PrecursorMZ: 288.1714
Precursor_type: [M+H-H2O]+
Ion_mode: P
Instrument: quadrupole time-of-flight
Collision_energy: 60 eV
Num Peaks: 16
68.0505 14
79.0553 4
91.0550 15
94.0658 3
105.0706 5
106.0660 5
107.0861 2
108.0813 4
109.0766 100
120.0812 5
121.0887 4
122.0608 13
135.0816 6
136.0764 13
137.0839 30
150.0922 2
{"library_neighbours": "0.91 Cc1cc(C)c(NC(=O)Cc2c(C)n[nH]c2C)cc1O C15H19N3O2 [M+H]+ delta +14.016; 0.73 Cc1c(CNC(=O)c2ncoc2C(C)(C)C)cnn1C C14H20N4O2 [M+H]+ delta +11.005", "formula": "C16H23N3O3", "fragments": "137.0839 C8H11NO+; 122.0608 C7H8NO+; 109.0766 C6H9N2+; 91.0550 C7H7+; 68.0505 C4H6N+", "name": "3-[(4aS,7aR)-4-methyl-octahydropyrrolo[3,4-b][1,4]oxazine-6-carbonyl]-2-ethoxy-6-methylpyridine", "smiles": "N1(C(=O)c2ccc(C)nc2OCC)CC2OCCN(C)C2C1"}
